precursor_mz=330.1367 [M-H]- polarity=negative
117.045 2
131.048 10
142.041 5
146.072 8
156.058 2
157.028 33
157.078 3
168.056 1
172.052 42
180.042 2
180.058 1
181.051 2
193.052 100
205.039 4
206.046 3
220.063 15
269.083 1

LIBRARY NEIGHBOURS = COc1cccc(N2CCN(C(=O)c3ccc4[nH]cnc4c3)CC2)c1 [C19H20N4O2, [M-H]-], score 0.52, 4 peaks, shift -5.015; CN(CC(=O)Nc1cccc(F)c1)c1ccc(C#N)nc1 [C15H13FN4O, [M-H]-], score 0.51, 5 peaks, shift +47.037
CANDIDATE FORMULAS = C19H17N5O (+2.0 ppm), C13H24F3NO3S (+3.3 ppm), C10H23ClFN5O4 (+5.2 ppm), C13H22ClN5O3 (+8.6 ppm), C13H21F4NO4 (+10.0 ppm); 43 CHNOPSFCl formulas within 10 ppm
FORMULA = C19H17N5O
FRAGMENTS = 193.052 C11H5N4-; 172.052 C9H6N3O-; 157.028 C8H3N3O-
NAME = 1-benzyl-N-[5-cyano-2-(methylamino)phenyl]-1H-pyrazole-4-carboxamide
SMILES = CNc1ccc(C#N)cc1NC(=O)c1cnn(Cc2ccccc2)c1
INSTRUMENT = Bruker timsTOF Pro 2
COLLISION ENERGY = 40 eV
CCS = 190.3
